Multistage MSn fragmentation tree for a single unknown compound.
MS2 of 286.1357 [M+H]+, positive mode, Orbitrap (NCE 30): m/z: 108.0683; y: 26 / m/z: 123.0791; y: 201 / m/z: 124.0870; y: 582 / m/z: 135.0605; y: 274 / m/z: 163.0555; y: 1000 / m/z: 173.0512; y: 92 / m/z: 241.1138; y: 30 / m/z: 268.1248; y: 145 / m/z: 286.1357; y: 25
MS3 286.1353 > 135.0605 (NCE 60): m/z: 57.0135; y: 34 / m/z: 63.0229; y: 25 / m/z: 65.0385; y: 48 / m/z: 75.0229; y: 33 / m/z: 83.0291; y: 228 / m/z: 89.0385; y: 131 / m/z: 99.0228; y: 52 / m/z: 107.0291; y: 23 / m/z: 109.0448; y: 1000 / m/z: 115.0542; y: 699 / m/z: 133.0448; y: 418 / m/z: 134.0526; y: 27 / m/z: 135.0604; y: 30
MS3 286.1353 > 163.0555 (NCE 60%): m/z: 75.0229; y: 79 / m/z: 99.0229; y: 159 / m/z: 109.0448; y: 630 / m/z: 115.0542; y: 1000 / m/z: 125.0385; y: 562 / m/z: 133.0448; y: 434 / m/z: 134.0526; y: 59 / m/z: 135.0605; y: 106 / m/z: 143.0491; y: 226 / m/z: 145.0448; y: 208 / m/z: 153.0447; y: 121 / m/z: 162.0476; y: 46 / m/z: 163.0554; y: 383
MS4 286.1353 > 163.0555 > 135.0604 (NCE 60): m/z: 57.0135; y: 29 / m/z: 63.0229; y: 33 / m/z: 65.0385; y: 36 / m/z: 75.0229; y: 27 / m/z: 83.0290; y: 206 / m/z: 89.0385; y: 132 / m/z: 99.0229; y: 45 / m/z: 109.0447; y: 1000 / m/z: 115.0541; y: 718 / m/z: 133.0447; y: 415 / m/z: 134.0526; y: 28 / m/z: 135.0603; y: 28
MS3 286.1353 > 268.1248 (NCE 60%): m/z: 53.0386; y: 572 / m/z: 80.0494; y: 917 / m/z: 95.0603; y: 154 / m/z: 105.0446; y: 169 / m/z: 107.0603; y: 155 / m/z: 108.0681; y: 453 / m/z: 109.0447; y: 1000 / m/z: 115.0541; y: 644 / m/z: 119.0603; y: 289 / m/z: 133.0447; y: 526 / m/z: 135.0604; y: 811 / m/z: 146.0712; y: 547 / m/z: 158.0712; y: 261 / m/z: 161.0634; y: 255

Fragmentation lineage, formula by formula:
C16H17FN3O+ -(C7H9N3O)-> C9H8F+
C16H17FN3O+ -(C6H9N3)-> C10H8FO+ -(CO)-> C9H8F+
C16H17FN3O+ -(H2O)-> C16H15FN3+
Question: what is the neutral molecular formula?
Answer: C16H16FN3O
Question: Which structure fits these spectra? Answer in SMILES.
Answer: Cc1cc(CNC(=O)C2CC2c2ccc(F)cc2)ncn1
